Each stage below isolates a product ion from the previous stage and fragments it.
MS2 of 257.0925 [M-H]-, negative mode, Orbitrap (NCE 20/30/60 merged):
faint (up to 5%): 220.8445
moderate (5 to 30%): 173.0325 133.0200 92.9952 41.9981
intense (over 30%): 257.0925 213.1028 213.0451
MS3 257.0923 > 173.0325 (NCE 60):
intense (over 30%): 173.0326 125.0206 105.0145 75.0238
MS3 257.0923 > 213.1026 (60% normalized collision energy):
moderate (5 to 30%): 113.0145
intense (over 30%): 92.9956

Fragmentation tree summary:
C14H13N2O3- -(CO2)-> C13H13N2O-
1. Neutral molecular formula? C14H14N2O3
2. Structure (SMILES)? Cc1cc(NC(=O)c2cccn2C)ccc1C(=O)O
